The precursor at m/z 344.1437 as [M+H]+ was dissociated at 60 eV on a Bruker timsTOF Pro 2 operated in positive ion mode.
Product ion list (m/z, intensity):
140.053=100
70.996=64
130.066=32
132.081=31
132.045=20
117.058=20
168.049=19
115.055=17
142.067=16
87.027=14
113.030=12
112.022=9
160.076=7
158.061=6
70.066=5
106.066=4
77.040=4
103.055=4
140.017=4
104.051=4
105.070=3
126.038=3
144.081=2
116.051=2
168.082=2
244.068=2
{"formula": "C18H21N3O2S", "name": "1-(4-methyl-2-propyl-1,3-thiazole-5-carbonyl)-1,2,3,4-tetrahydroquinoline-3-carboxamide", "smiles": "CCCc1nc(C)c(C(=O)N2CC(C(N)=O)Cc3ccccc32)s1"}
